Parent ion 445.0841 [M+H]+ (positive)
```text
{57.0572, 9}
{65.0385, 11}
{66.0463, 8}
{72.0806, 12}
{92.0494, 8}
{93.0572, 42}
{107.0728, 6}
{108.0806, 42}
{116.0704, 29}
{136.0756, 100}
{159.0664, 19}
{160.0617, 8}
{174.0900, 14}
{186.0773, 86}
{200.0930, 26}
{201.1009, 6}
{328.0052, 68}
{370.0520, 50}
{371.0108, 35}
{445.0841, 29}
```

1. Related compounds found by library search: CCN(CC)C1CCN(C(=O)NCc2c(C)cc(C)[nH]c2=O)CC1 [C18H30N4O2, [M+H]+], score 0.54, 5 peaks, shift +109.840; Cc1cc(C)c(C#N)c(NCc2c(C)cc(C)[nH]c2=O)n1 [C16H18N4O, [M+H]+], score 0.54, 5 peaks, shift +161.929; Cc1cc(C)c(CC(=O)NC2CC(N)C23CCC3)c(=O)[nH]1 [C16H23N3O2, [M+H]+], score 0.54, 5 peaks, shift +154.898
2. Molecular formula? C15H21IN6O2
3. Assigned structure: n1c(I)c(-c2ccnc(NCC(C)NC(=O)OC)n2)cn1C(C)C
4. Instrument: Orbitrap ID-X, MSn scans merged into one pseudo-MS2
5. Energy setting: merged NCE 20/40/45/60
